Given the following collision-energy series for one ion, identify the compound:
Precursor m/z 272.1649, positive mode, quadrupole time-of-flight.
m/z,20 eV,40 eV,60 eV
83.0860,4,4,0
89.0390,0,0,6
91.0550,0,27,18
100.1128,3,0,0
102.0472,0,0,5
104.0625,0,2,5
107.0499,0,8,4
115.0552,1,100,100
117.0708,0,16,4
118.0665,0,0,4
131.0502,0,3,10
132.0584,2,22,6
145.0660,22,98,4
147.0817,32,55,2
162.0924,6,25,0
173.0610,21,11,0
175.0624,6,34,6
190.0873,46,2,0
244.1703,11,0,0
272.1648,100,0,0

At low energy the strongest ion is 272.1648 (C17H22NO2+), but at high energy 115.0552 (C9H7+) outgrows it.
{"adduct": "[M+H-NH3]+", "fragments": "244.1703 C16H22NO+; 190.0873 C11H12NO2+; 175.0624 C10H9NO2+; 173.0610 C11H9O2+; 162.0924 C10H12NO+; 147.0817 C10H11O+; 145.0660 C10H9O+; 132.0584 C9H8O+", "formula": "C17H24N2O2", "smiles": "C1C(NC(=O)C2(N)CCc3c(OC)cccc32)CC1(C)C"}
